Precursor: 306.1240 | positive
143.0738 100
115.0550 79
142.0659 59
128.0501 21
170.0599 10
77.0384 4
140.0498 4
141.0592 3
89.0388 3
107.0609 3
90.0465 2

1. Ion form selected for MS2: [M+H]+
2. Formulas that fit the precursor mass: C18H15N3O2 (+1.0 ppm), C8H21F2N5OS2 (+3.8 ppm), C16H20NO3P (-4.4 ppm), C12H20ClN3O4 (+8.2 ppm), C16H14F3N3 (+9.0 ppm); 38 CHNOPSFCl formulas within 10 ppm
3. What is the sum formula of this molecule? C18H15N3O2
4. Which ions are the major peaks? 143.0738 C10H9N+, 142.0659 C10H8N+, 128.0501 C9H6N+
5. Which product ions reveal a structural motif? 77.0384 = phenyl
6. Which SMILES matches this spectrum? Cc1ccc2cc(C(=O)Nc3ccc(C(N)=O)cc3)ccc2n1
7. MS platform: Bruker timsTOF Pro 2
8. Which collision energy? 60 eV
9. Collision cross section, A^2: 180.6
